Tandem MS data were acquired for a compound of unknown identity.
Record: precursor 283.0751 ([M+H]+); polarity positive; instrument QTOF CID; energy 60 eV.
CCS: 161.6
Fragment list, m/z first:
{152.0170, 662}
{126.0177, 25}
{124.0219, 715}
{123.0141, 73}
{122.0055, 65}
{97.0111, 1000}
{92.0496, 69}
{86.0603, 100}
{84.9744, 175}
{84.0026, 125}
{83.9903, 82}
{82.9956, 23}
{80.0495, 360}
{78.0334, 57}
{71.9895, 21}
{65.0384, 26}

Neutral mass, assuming [M+H]+: 283.0751 - 1.0073 = 282.0678 Da.
The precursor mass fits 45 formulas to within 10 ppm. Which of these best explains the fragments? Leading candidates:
C12H14N2O4S +1.4 ppm, 100%
C12H12ClFN4O -1.9 ppm, 98%
C10H11FN6OS -7.4 ppm, 99%
Equal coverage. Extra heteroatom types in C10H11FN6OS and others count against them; C12H14N2O4S stands (+1.4 ppm, RDBE 7).
Breaking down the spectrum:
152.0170 C7H6NOS+, loss of C5H9NO3
124.0219 C6H6NS+, loss of C6H9NO4
86.0603 C4H8NO+, loss of C8H7NO3S
83.9903 C3H2NS+, loss of C9H13NO4
80.0495 C5H6N+, loss of C7H9NO4S
Confirmed: O=C(O)C1COCCN1C(=O)c1csc(C2CC2)n1 (C12H14N2O4S).
